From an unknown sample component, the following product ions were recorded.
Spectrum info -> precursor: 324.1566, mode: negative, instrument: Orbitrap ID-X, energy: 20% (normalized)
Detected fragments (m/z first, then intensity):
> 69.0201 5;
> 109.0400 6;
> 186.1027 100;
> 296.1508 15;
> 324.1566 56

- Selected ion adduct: [M-H]-
- Based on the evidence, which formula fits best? C16H19N7O
- Candidate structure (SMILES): O=C(CCCn1cnnn1)N1CCCC1c1nc2ccccc2[nH]1
